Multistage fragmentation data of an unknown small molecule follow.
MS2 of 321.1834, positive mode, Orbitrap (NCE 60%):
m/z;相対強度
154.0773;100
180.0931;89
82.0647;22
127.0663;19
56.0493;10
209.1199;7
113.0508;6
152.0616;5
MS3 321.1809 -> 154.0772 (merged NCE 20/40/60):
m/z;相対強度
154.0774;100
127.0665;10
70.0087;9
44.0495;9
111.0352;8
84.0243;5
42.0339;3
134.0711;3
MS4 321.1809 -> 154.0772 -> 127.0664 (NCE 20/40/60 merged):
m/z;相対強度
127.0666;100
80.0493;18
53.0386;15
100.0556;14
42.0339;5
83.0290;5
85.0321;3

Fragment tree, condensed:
C15H22FN6O+ -(C8H13N3O)-> C7H9FN3+ -(CHN)-> C6H8FN2+
Q: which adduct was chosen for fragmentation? [M+H]+. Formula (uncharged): C15H21FN6O. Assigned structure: Cc1ncnc(N2CCN(Cc3nc(C(C)C)no3)CC2)c1F.
